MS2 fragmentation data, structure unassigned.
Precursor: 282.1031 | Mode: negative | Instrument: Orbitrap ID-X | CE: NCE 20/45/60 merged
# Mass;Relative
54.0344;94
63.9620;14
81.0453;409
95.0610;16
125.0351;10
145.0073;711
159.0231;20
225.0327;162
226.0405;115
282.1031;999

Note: [M-H]- assumed; M = 282.1031 + 1.0073 = 283.1104 Da.
Candidates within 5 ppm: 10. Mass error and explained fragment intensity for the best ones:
C11H17N5O2S +0.3 ppm, 100%
C10H19ClFN3O3 +1.7 ppm, 98%
C8H15F2N5O4 +4.1 ppm, 89%
In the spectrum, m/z 63.9620 is attributed to O2S- from C11H17N5O2S, which C10H19ClFN3O3 cannot reproduce.
Formula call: C11H17N5O2S | +0.3 ppm | RDBE 6
Peak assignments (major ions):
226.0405 C7H8N5O2S-, loss of butene (C4H8)
225.0327 C7H7N5O2S-, loss of C4H9
145.0073 C4H5N2O2S-, loss of C7H11N3
81.0453 C4H5N2-, loss of C7H11N3O2S
Result: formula C11H17N5O2S, SMILES Cn1nccc1S(=O)(=O)Nc1cnn(C(C)(C)C)c1
